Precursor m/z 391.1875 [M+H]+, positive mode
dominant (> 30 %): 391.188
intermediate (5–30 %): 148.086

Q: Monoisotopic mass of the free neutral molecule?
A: 390.1804
Q: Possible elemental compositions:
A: C21H22N6O2 (-0.5 ppm), C15H29F3N2O4S (+0.5 ppm), C18H31O7P (-1.3 ppm), C15H33Cl2FN4S (+3.9 ppm), C15H32FO8P (-4.3 ppm); 56 CHNOPSFCl formulas within 5 ppm
Q: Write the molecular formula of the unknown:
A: C21H22N6O2
Q: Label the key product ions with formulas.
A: 148.086 C8H10N3+
Q: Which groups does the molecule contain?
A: amide; benzene ring
Q: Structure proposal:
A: Cc1ccc(N2CC(N(C)C(=O)c3ccc(=O)n(Cc4ccccc4)n3)C2)nn1
Q: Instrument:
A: Orbitrap ID-X
Q: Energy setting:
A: NCE 20
